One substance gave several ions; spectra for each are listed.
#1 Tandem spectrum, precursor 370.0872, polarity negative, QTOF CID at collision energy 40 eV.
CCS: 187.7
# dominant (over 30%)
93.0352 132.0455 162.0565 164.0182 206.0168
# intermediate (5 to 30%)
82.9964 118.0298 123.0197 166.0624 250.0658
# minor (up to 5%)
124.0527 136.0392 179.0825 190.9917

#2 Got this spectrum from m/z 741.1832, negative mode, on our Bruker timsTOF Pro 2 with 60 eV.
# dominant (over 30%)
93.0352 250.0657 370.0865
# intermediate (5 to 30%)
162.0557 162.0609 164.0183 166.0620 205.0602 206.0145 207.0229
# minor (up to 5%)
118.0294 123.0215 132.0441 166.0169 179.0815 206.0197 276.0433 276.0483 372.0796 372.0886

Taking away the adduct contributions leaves 371.0945 from 370.0872 as [M-H]-; 371.0952 from 741.1832 as [2M-H]-.
formula	C18H17N3O4S
fragments	from the [2M-H]- precursor, 370.0865 C18H16N3O4S-; 250.0657 C11H12N3O2S-; 164.0183 C8H6NOS-; 162.0557 C9H8NO2-; 93.0352 C6H5O-
smiles	Cc1oc(-c2cccs2)nc1C(=O)NCCNC(=O)c1ccc(O)cc1
